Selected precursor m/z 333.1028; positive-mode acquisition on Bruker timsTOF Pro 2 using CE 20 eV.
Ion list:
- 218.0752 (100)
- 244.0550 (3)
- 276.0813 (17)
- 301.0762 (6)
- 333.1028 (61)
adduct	[M+H]+
formula	C15H16N4O3S
smiles	COC(=O)NCC(=O)Nc1nnc(C2(c3ccccc3)CC2)s1
name	methyl N-({[5-(1-phenylcyclopropyl)-1,3,4-thiadiazol-2-yl]carbamoyl}methyl)carbamate
